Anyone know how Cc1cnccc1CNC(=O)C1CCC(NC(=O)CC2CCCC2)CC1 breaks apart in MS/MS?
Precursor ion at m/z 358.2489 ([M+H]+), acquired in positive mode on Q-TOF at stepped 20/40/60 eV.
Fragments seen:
#            mass/charge  Rel. Int.    assignment
1            358.2496     100          C21H32N3O2+
2            248.1765     24           C14H22N3O+
3            231.1505     19           C14H19N2O+
4            230.1656     4            C14H20N3+
5            149.0717     3            C8H9N2O+
6            126.0923     26           C7H12NO+
7            123.0926     12           C7H11N2+
8            106.0660     21           C7H8N+
9            94.0662      3            C6H8N+
10           83.0864      5            C6H11+
11           81.0708      2            C6H9+
